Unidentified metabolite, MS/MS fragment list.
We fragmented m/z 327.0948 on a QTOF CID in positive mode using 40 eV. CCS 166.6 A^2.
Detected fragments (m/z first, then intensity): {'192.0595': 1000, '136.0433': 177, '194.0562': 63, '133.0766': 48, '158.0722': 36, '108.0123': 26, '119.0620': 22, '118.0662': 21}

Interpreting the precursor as [M+H]+ gives M = 327.0948 - 1.0073, i.e. 326.0875 Da.
At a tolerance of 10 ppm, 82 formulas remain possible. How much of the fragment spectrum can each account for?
C13H15F5N2S -0.3 ppm, 100%
C11H12F2N8S +0.5 ppm, 100%
C13H18N4O2S2 +1.2 ppm, 100%
Tie-break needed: C13H18N4O2S2 = C13H15F5N2S on fragment coverage. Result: C13H18N4O2S2 (+1.2 ppm, RDBE 7).
So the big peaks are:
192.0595 C9H10N3S+, loss of C4H9NO2S
158.0722 C9H8N3+, loss of C4H11NO2S2
136.0433 C4H10NO2S+, loss of C9H9N3S
Substructures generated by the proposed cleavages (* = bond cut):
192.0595 *Sc1nnc(-c2ccccc2)n1C
158.0722 *c1nnc(-c2ccccc2)n1C
136.0433 *CCNS(=O)(=O)CC
We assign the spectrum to N-{2-[(4-methyl-5-phenyl-4H-1,2,4-triazol-3-yl)sulfanyl]ethyl}ethane-1-sulfonamide, formula C13H18N4O2S2, SMILES CCS(=O)(=O)NCCSc1nnc(-c2ccccc2)n1C.
